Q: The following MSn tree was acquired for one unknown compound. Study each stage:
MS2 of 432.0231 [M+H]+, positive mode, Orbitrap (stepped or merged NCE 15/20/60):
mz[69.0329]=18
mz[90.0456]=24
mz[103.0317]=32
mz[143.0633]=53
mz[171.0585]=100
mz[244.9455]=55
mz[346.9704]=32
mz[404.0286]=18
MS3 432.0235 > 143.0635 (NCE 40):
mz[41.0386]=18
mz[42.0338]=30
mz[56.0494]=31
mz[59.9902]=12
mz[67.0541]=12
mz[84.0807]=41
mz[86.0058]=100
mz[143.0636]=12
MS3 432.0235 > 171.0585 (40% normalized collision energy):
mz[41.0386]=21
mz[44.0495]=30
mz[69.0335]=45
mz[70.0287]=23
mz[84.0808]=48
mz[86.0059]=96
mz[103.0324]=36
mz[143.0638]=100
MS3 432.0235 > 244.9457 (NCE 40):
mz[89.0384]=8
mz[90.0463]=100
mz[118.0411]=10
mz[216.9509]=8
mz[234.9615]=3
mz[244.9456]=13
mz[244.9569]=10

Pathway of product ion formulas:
C15H19IN3O2S+ -(C9H8INO2)-> C6H11N2S+
C15H19IN3O2S+ -(C8H8INO)-> C7H11N2OS+
C15H19IN3O2S+ -(C7H13N3OS)-> C8H6IO+
{"formula": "C15H18IN3O2S", "smiles": "S=C(NC(=O)c1ccc(C)c(I)c1)N1CCNC(=O)C1CC"}
